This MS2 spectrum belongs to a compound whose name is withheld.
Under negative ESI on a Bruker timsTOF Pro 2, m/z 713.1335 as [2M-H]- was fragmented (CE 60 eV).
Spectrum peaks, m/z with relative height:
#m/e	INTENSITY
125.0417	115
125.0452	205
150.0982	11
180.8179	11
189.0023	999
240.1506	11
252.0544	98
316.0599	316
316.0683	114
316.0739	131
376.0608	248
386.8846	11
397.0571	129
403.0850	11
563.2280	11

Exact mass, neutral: 357.0692. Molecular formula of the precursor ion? C30H27Cl2F4N6O6-. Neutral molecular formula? C15H14ClF2N3O3. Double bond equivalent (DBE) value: 9. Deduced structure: Cc1noc(C2OCCC2CNC(=O)c2cc(F)c(Cl)cc2F)n1.
